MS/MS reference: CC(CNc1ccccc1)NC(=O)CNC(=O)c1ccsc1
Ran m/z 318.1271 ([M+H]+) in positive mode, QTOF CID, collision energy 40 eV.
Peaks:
strong (>30%): 110.991 [C5H3OS+]
medium (5-30%): 134.097 [C9H12N+] 140.017 [C6H6NOS+] 167.028 [C7H7N2OS+] 207.059 [C10H11N2OS+]
weak (<5%): 225.070 [C10H13N2O2S+]
CCS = 173.4
